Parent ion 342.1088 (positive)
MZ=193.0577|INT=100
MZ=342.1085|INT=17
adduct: [M+H]+
candidate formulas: C16H21FNO2PS (+0.2 ppm), C10H21ClN5O4P (-1.3 ppm), C15H17F2N3O2S (+1.7 ppm), C12H18F3N3O3S (-1.7 ppm), C12H13F2N7O3 (-9.6 ppm); 79 CHNOPSFCl formulas within 10 ppm
formula: C15H17F2N3O2S
fragments: 193.0577 C10H7F2N2+
groups: sulfone, tertiary amine, benzene ring, pyrazole, aryl fluoride
smiles: CN(Cc1ccn(-c2ccc(F)cc2F)n1)C1CCS(=O)(=O)C1
instrument: Bruker timsTOF Pro 2
collision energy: 20 eV
ccs: 174.8
